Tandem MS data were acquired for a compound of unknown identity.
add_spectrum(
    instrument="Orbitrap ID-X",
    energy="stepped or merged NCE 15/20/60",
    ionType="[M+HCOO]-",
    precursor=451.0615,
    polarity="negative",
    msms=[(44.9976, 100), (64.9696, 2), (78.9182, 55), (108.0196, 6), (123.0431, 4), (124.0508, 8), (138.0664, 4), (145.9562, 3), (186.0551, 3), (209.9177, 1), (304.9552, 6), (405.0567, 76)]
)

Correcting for [M+HCOO]-, the parent compound comes out at 451.0615 - 44.9982 = 406.0633 Da.
The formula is C17H19BrN4O3 (-1.9 ppm, RDBE 10).
Reading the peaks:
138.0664 C6H8N3O-, loss of C12H12BrNO4
124.0508 C5H6N3O-, loss of C13H14BrNO4
123.0431 C5H5N3O-, loss of C13H15BrNO4
108.0196 C4H2N3O-, loss of C14H18BrNO4
78.9182 Br-, loss of C18H20N4O5; bromide
The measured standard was N-{1-[1-(2-bromo-5-methoxybenzoyl)pyrrolidin-3-yl]-1H-pyrazol-4-yl}acetamide (C17H19BrN4O3), SMILES COc1ccc(Br)c(C(=O)N2CCC(n3cc(NC(C)=O)cn3)C2)c1.
